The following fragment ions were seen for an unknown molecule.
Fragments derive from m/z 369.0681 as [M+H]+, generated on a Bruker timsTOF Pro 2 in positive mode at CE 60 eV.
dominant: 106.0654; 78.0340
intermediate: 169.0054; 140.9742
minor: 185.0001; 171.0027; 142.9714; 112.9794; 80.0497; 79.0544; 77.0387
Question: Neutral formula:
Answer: C16H17ClN2O4S
Question: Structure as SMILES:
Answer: CC(c1ccccn1)N(C)S(=O)(=O)c1cc2c(cc1Cl)OCCO2
